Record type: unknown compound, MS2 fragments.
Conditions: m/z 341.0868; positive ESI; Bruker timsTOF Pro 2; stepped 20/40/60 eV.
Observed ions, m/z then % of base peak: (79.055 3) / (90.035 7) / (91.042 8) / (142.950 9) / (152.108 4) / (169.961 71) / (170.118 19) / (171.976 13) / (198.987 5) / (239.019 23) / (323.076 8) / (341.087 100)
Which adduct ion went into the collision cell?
[M+H]+
Best-fit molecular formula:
C15H21BrN2O2
Give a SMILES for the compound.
OC1CCOCC1C1CCCN1Cc1cncc(Br)c1
